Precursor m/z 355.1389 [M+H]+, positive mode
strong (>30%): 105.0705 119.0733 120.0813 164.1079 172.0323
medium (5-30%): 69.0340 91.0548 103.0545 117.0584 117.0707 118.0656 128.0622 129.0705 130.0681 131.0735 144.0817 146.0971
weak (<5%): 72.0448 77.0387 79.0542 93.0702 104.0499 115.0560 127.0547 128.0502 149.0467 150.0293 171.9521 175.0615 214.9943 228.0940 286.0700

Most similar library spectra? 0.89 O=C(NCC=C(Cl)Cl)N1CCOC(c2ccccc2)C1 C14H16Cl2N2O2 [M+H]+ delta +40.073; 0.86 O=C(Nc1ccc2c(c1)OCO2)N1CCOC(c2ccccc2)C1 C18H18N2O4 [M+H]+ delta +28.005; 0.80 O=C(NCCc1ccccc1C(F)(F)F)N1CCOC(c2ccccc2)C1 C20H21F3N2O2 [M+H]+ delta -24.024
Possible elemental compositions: C8H19ClF4N8O (+2.8 ppm), C10H19F5N4O4 (-2.9 ppm), C16H17F3N4O2 (+3.6 ppm), C13H21F3N4O2S (-6.0 ppm), C12H24FN4O3PS (+7.2 ppm); 80 CHNOPSFCl formulas within 10 ppm
Which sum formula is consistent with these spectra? C16H17F3N4O2
Note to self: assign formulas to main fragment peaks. 175.0615 C8H7N4O+; 128.0622 C5H7FN3+; 127.0547 C10H7+; 120.0813 C8H10N+; 118.0656 C8H8N+; 103.0545 C8H7+; 91.0548 C7H7+; 69.0340 C4H5O+
Diagnostic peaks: 91.0548 = benzyl/tropylium; 77.0387 = phenyl
Resolved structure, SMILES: c1ccccc1C1CN(C(=O)Nc2cn(C)nc2C(F)(F)F)CCO1
Which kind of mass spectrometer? Bruker timsTOF Pro 2
Which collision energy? 40 eV
Collision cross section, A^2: 180.6
